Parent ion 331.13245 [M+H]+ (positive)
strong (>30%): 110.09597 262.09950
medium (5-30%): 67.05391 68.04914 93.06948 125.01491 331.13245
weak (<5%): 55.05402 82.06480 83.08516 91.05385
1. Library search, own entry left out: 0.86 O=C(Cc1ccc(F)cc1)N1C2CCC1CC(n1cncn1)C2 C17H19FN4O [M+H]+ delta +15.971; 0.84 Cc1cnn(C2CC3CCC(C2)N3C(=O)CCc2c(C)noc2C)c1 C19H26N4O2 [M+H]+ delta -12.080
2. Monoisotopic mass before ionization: 330.1247
3. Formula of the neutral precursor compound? C17H19ClN4O
4. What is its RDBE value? 10
5. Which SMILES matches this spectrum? O=C(Cc1ccc(Cl)cc1)N1C2CCC1CC(n1ccnn1)C2
6. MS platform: Orbitrap ID-X
7. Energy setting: stepped or merged NCE 20/30/60
